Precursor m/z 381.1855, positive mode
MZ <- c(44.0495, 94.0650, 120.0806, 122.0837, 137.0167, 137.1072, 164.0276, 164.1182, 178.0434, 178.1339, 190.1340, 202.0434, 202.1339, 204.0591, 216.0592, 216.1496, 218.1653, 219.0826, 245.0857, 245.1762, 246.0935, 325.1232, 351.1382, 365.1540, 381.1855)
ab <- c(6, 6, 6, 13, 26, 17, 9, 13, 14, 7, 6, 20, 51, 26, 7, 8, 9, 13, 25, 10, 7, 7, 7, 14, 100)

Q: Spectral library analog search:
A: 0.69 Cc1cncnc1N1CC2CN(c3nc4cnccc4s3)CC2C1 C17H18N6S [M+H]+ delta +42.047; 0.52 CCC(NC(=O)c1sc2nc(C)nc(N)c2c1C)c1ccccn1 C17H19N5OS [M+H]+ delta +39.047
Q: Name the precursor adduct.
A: [M+H]+
Q: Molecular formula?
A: C20H24N6S
Q: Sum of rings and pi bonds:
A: 12
Q: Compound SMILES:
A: CC(C)(C)c1ccc(N2CC3CN(c4nc5cnccc5s4)CC3C2)nn1
Q: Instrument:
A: Orbitrap ID-X
Q: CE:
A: NCE 60%
